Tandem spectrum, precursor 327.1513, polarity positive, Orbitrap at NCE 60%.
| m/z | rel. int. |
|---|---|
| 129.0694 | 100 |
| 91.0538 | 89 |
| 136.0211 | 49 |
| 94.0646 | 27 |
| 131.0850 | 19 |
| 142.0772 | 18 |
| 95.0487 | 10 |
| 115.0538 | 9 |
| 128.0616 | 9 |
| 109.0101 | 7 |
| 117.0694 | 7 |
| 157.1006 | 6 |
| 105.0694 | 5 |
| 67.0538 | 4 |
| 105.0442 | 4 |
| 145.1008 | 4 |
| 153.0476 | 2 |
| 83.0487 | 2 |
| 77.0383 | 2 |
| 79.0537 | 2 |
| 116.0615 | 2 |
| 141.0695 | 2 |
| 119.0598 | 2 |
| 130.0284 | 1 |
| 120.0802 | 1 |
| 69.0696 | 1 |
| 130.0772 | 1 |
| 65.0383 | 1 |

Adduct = [M+H]+
Neutral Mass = 326.1453
Precursor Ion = C19H23N2OS+
Fragments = 136.0211 C7H6NS+; 129.0694 C10H9+; 91.0538 C7H7+
Formula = C19H22N2OS
Rdbe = 10
Groups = aniline nitrogen, benzene ring
Smiles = S=C(NCC1(c2ccccc2)CCOCC1)Nc1ccccc1
